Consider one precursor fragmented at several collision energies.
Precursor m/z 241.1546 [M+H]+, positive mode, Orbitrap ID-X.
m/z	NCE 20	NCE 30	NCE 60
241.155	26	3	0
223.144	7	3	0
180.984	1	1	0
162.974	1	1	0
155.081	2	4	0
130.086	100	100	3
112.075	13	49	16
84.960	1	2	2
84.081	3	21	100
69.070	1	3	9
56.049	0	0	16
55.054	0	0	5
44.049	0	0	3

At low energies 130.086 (C6H12NO2+) dominates the spectrum; 84.081 (C5H10N+) does so at high energies.
fragments	130.086 C6H12NO2+, 112.075 C6H10NO+, 84.081 C5H10N+, 56.049 C3H6N+
formula	C12H20N2O3
smiles	O=C(O)C1CCCN(C(=O)NC2CCCC2)C1
